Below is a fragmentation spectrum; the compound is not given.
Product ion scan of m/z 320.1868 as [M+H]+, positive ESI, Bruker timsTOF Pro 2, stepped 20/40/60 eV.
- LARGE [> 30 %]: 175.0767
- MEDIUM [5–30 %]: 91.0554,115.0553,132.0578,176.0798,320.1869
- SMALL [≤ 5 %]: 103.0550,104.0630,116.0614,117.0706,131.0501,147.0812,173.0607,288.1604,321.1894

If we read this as [M+H]+, the neutral should be 320.1868 - 1.0073 = 319.1795 Da.
Exam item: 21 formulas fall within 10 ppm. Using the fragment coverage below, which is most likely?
C18H25NO4 +3.7 ppm, 92%
C8H23F2N7O4 +4.9 ppm, 73%
C15H27ClFN3O -9.9 ppm, 78%
Chosen: C18H25NO4. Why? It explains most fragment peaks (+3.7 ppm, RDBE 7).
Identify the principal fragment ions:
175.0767 C11H11O2+, loss of C7H15NO2
132.0578 C9H8O+, loss of C9H18NO3
131.0501 C9H7O+, loss of C9H19NO3
115.0553 C9H7+, loss of C9H19NO4
104.0630 C8H8+, loss of C10H18NO4
91.0554 C7H7+, loss of C11H19NO4; benzyl/tropylium
The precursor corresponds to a C18H25NO4 species with structure COCC1CC(OC)CN1C(=O)c1ccc(OC)c(C2CC2)c1.
